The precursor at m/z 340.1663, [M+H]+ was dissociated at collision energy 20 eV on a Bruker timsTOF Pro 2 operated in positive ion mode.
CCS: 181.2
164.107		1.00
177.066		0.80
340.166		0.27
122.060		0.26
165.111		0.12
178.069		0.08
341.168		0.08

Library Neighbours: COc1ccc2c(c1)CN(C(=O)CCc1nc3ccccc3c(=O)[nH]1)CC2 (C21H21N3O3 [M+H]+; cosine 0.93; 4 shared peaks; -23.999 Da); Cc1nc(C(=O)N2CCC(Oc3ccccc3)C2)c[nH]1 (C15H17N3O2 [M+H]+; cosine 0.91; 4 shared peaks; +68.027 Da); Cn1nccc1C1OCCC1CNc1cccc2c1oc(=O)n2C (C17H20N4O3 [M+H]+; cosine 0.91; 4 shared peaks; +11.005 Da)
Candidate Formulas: C19H21N3O3 (+2.2 ppm), C16H28ClF2NS (-2.6 ppm), C15H27ClFNO4 (-6.6 ppm), C16H25N3O3S (-7.8 ppm), C16H22F5NO (-9.2 ppm); 44 CHNOPSFCl formulas within 10 ppm
Formula: C19H21N3O3
Fragments: 177.066 C9H9N2O2+, 164.107 C10H14NO+, 122.060 C7H8NO+
Groups: methoxy; aniline nitrogen; benzene ring
Smiles: COc1ccccc1-c1nnc(CNc2ccccc2OC(C)C)o1
Name: N-{[5-(2-methoxyphenyl)-1,3,4-oxadiazol-2-yl]methyl}-2-(propan-2-yloxy)aniline
